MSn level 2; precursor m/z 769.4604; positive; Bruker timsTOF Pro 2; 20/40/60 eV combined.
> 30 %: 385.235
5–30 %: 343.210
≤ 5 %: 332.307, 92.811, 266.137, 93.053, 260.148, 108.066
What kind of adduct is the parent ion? [2M+H]+
Which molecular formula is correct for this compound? C20H28N6O2
Composition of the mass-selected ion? C40H57N12O4+
Formula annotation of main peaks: 385.235 C20H29N6O2+
